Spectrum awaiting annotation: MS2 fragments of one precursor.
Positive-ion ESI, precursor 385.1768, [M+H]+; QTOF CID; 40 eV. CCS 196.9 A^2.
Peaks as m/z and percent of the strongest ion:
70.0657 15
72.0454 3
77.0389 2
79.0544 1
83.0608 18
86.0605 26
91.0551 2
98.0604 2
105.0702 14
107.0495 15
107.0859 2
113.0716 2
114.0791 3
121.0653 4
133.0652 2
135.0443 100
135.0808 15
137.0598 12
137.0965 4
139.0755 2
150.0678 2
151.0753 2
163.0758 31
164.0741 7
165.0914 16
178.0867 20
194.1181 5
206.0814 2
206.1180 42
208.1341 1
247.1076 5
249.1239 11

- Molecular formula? C21H24N2O5
- Suggested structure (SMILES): COc1ccc2c(c1)OCCN(C(C)C(=O)NCc1ccc(C(=O)O)cc1)C2
